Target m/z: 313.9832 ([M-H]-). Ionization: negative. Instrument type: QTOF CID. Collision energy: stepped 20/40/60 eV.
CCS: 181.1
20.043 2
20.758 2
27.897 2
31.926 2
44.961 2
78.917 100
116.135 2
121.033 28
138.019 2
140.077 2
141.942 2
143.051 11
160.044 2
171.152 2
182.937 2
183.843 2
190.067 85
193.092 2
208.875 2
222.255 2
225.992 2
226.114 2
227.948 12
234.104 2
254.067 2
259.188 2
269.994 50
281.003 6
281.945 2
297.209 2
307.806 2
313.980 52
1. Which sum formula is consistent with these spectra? C12H11BrFNO3
2. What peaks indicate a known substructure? 78.917 = bromide
3. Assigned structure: O=C(O)C1CC1C(=O)NCc1ccc(Br)c(F)c1
